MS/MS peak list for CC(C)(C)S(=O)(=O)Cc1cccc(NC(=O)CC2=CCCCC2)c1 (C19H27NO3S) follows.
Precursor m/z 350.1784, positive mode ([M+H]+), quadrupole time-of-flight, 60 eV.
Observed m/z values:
67.055 18 C5H7+
77.039 13 C6H5+
78.047 23 C6H6+
79.054 16 C6H7+
81.070 21 C6H9+
89.039 8 C7H5+
90.047 25 C7H6+
91.055 38 C7H7+
93.058 12 C6H7N+
93.070 11 C7H9+
95.086 69 C7H11+
97.101 6 C7H13+
105.058 19 C7H7N+
106.066 85 C7H8N+
107.073 100 C7H9N+
132.045 8 C8H6NO+
Ion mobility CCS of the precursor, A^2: 187.7
